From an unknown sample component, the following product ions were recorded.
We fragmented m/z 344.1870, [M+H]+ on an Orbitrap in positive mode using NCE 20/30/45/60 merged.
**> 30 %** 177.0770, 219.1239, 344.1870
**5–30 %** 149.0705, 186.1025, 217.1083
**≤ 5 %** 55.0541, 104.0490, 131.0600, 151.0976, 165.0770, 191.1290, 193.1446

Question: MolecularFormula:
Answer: C18H22FN5O
Question: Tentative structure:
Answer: Cc1ccc(NC(=O)Nc2c(C)nc(N3CCCC3)nc2C)cc1F
